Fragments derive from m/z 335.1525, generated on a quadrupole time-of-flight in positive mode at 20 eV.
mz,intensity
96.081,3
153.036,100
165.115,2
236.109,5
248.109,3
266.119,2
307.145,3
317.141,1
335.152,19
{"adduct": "[M+H]+", "formula": "C16H19FN4O3", "precursor_ion": "C16H20FN4O3+", "fragments": "248.109 C14H15FNO2+; 236.109 C13H15FNO2+; 153.036 C8H6FO2+", "groups": "amide, alcohol, methoxy, benzene ring, piperidine, aryl fluoride", "smiles": "COc1ccc(F)cc1C(=O)N1CCCC(O)(Cn2ccnn2)C1"}
